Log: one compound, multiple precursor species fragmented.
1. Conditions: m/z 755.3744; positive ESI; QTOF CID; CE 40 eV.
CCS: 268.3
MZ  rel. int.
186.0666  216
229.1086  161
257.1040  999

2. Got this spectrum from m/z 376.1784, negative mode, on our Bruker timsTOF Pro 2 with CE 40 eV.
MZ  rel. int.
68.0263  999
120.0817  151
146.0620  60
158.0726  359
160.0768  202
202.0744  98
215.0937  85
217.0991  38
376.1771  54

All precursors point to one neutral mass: 377.1836 from 755.3744 as [2M+H]+, 377.1857 from 376.1784 as [M-H]-.
{"formula": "C21H23N5O2", "fragments": "from the [M-H]- precursor, 215.0937 C11H11N4O-, 160.0768 C10H10NO-, 158.0726 C9H8N3-, 120.0817 C8H10N-, 68.0263 C2H2N3-", "smiles": "Cc1cccc(NC(=O)CN(C)C(=O)c2ccc(Cn3cncn3)cc2)c1C"}
